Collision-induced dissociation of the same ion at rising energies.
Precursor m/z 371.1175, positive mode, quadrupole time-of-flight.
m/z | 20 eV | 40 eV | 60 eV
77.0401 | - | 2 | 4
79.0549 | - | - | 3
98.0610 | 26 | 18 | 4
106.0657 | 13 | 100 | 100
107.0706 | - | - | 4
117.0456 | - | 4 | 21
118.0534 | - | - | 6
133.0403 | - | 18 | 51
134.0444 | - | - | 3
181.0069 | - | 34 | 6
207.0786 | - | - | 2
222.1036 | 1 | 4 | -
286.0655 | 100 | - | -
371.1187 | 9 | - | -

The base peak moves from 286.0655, C14H12N3O2S+, at the lowest energy to 106.0657, C7H8N+, at the highest.
ADDUCT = [M+H]+
FRAGMENTS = 286.0655 C14H12N3O2S+, 181.0069 C7H5N2O2S+, 117.0456 C7H5N2+, 106.0657 C7H8N+, 98.0610 C5H8NO+
FORMULA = C18H18N4O3S
SMILES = c1cnc2[nH]cc(S(=O)(=O)Nc3ccc(CN4CCCC4=O)cc3)c2c1
